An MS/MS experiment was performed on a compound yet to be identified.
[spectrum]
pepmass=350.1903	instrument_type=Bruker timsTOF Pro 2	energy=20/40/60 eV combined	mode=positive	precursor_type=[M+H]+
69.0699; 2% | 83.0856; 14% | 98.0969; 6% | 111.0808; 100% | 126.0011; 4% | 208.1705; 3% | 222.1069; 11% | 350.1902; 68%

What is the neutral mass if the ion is [M+H]+? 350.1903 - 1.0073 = 349.1830 Da.
formula_candidates=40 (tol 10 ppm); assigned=C18H27N3O2S; error=+1.8 ppm; rdbe=7
Top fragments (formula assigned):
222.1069 C11H16N3S+, loss of C7H12O2
126.0011 C5H4NOS+, loss of C13H24N2O
111.0808 C7H11O+, loss of C11H17N3OS
98.0969 C6H12N+, loss of C12H16N2O2S
83.0856 C6H11+, loss of C12H17N3O2S
Fragment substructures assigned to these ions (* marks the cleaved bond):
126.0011 *C(=O)c1csnc1C
111.0808 *C(=O)C1(C(C)C)CC1
98.0969 *C1CCCCN(*)C1
83.0856 *C1(C(C)C)CC1
Matched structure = 3-methyl-N-[(3S)-1-[1-(propan-2-yl)cyclopropanecarbonyl]azepan-3-yl]-1,2-thiazole-4-carboxamide, C18H27N3O2S, Cc1nscc1C(=O)NC1CCCCN(C(=O)C2(C(C)C)CC2)C1
Closely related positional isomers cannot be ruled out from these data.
